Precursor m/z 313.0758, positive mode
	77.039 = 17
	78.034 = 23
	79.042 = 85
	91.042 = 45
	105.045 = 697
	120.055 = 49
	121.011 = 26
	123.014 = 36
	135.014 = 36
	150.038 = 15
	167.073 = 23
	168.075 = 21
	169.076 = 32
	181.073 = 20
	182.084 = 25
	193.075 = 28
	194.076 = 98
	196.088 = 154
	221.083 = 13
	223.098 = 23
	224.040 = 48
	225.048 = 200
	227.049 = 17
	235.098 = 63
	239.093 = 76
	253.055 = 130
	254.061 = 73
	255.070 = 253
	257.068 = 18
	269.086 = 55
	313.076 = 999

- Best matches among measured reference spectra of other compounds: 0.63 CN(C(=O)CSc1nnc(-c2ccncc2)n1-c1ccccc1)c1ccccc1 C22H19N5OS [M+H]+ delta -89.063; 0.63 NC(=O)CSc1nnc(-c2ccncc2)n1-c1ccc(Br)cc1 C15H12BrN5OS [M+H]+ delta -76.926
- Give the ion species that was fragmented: [M+H]+
- State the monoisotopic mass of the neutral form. 312.0681
- Candidate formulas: C15H12N4O2S (+1.4 ppm), C12H16ClF3N2S (+3.3 ppm), C14H14ClF5 (-6.1 ppm), C11H12N4O7 (-6.6 ppm); 74 CHNOPSFCl formulas within 10 ppm
- Elemental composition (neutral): C15H12N4O2S
- Note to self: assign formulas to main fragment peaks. 269.086 C14H13N4S+; 255.070 C13H11N4S+; 253.055 C13H9N4S+; 79.042 C5H5N+
- Proposed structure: O=C(O)CSc1nnc(-c2ccncc2)n1-c1ccccc1
- MS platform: Bruker timsTOF Pro 2
- CE: stepped 20/40/60 eV
- CCS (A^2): 174.6
